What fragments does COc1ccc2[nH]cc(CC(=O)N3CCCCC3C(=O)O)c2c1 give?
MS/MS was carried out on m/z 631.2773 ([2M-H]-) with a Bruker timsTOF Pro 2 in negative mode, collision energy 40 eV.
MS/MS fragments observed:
m/z  abundance
128.071  1.00
242.118  0.09
270.112  0.23
315.136  0.77
